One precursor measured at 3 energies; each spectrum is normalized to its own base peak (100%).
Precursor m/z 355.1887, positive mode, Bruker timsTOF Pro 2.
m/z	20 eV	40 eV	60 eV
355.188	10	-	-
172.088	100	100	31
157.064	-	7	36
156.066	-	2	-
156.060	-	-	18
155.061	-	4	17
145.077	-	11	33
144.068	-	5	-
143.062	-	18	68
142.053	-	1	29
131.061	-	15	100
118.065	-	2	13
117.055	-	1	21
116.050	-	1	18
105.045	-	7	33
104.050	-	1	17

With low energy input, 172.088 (C10H10N3+) is the prominent product ion; with high energy input, 131.061 (C8H7N2+) is.
Adduct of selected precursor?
[M+H]+
Peak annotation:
172.088 C10H10N3+; 155.061 C10H7N2+; 145.077 C9H9N2+; 143.062 C9H7N2+; 142.053 C9H6N2+; 131.061 C8H7N2+; 105.045 C6H5N2+
Deduce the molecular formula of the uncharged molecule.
C18H22N6O2
Compound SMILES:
Cc1noc(C2CN(Cc3cn(C)nc3-c3cccnc3)CC(C)O2)n1
